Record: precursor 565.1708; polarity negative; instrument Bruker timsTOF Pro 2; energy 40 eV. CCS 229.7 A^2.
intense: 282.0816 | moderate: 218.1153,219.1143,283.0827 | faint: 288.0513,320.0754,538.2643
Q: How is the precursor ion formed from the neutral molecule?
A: [2M-H]-
Q: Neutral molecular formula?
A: C13H17NO4S
Q: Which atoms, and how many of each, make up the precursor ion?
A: C26H33N2O8S2-
Q: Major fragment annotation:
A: 282.0816 C13H16NO4S-
